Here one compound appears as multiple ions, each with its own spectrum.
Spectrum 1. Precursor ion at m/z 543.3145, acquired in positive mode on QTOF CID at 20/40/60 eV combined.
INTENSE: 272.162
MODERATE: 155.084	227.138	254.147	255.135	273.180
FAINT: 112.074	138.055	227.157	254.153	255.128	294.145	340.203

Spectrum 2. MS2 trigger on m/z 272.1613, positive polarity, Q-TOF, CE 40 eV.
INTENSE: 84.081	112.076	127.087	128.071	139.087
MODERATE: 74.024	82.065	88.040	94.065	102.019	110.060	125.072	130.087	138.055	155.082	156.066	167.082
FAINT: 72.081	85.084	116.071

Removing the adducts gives 271.1536 from 543.3145 as [2M+H]+, 271.1540 from 272.1613 as [M+H]+.
formula	C12H21N3O4
fragments	from the [M+H]+ precursor, 139.087 C7H11N2O+, 128.071 C6H10NO2+, 127.087 C6H11N2O+, 112.076 C6H10NO+, 84.081 C5H10N+
name	2-[1-(1-carbamoylpiperidin-3-yl)-N-(propan-2-yl)formamido]acetic acid
smiles	C(=O)(O)CN(C(=O)C1CCCN(C(N)=O)C1)C(C)C
